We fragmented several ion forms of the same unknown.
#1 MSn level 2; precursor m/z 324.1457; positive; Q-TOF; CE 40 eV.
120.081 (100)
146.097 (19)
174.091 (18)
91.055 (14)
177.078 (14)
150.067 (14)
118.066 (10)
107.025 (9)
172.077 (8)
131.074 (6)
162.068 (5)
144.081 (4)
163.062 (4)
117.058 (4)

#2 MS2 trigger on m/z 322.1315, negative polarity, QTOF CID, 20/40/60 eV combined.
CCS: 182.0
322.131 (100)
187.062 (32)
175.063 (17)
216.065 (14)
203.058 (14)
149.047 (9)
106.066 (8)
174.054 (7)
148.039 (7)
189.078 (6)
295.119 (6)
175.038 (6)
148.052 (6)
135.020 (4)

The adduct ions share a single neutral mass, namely 323.1384 from 324.1457 as [M+H]+; 323.1388 from 322.1315 as [M-H]-.
Formula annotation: C17H17N5O2
Write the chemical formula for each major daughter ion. from the [M+H]+ precursor, 177.078 C8H9N4O+; 174.091 C11H12NO+; 146.097 C10H12N+; 120.081 C8H10N+; 91.055 C7H7+
Structure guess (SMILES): Cc1ccc(N2CCC(Nc3ncnc4onc(C)c34)C2=O)cc1
What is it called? 3-({3-methyl-[1,2]oxazolo[5,4-d]pyrimidin-4-yl}amino)-1-(4-methylphenyl)pyrrolidin-2-one
